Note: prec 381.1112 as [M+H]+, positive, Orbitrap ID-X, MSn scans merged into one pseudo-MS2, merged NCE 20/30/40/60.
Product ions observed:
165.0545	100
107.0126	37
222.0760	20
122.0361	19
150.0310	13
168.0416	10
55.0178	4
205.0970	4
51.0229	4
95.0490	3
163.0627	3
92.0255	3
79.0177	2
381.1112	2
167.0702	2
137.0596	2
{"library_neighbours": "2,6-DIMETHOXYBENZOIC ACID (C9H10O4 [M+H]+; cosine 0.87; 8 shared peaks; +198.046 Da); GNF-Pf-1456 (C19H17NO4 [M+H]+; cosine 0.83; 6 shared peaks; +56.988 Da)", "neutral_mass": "380.1042", "formula": "C17H20N2O6S", "precursor_ion": "C17H21N2O6S+", "fragments": "222.0760 C11H12NO4+, 165.0545 C9H9O3+, 107.0126 C6H3O2+", "class": "Organic acids and derivatives > Carboxylic acids and derivatives > Amino acids, peptides, and analogues", "groups": "carboxylic acid; amide; lactam; methoxy; thioether; benzene ring", "name": "methicillin", "smiles": "COc1cccc(OC)c1C(=O)NC1C(=O)N2C1SC(C)(C)C2C(=O)O", "reported_from": "Tanacetum argenteum"}
